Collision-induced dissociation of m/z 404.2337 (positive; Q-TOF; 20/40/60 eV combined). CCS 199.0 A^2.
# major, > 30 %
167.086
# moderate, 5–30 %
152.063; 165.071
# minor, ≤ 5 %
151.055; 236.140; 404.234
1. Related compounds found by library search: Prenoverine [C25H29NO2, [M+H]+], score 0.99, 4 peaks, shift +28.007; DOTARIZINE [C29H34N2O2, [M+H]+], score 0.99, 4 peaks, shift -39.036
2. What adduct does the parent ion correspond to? [M+H]+
3. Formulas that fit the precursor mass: C25H29N3O2 (+1.1 ppm), C19H31F2N3O4 (-4.6 ppm), C17H36ClF2N3OS (+7.1 ppm), C23H28F3N3 (+7.2 ppm); 65 CHNOPSFCl formulas within 10 ppm
4. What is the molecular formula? C25H29N3O2
5. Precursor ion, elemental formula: C25H30N3O2+
6. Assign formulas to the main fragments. 167.086 C13H11+; 165.071 C13H9+
7. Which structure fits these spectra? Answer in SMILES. CC(NC(=O)CN1CCN(C(c2ccccc2)c2ccccc2)CC1)c1ccco1
